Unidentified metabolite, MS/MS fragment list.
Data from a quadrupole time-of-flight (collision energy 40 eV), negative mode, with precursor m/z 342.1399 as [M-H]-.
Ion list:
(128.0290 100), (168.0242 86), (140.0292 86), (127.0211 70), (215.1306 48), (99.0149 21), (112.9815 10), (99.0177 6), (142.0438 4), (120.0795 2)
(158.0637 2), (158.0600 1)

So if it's [M-H]-, the molecule itself is 342.1399 + 1.0073 = 343.1472 Da.
formula_candidates=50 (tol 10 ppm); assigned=C17H21N5OS; error=+1.4 ppm; rdbe=10
Fragment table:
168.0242 C6H6N3OS-, loss of C11H14N2
142.0438 C5H8N3S-, loss of C12H12N2O
140.0292 C5H6N3S-, loss of C12H14N2O
128.0290 C4H6N3S-, loss of C13H14N2O
Product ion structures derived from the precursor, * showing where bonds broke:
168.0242 *C(=O)CSc1nnc(CC)[nH]1
142.0438 *CSc1nnc(CC)[nH]1
140.0292 *CSc1nnc(CC)[nH]1
128.0290 *Sc1nnc(CC)[nH]1
Output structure CCc1nnc(SCC(=O)N(CCC#N)c2cc(C)cc(C)c2)[nH]1, formula C17H21N5OS.
